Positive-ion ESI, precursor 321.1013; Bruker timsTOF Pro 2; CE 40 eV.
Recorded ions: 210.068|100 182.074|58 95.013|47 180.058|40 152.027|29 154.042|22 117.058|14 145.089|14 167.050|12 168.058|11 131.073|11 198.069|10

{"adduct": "[M+H]+", "neutral_mass": "320.0928", "precursor_ion": "C16H18ClN2O3+", "fragments": "210.068 C11H13ClNO+, 182.074 C10H13ClN+, 95.013 C5H3O2+", "formula": "C16H17ClN2O3", "rdbe": "9", "groups": "amide; aniline nitrogen; benzene ring; morpholine; furan; aryl chloride", "smiles": "O=C(NCc1cc(Cl)ccc1N1CCOCC1)c1ccco1"}
